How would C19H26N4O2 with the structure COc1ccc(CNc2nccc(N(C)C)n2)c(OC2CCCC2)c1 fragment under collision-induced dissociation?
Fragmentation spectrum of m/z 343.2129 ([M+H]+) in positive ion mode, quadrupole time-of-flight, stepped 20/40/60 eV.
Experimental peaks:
77.039; 4
79.055; 4
109.065; 14
122.072; 7
137.060; 100
151.098; 90
205.123; 12
343.214; 24
CCS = 187.1
